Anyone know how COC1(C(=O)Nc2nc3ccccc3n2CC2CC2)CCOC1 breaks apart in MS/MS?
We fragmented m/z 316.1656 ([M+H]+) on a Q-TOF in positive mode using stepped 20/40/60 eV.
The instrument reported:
Major [> 30 %]	160.0515 [C8H6N3O+], 214.0988 [C12H12N3O+], 316.1660 [C17H22N3O3+]
Moderate [5–30 %]	172.0514 [C9H6N3O+]
Minor [≤ 5 %]	132.0562 [C7H6N3+], 146.0723 [C8H8N3+], 256.1447 [C15H18N3O+], 284.1400 [C16H18N3O2+]
CCS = 174.1
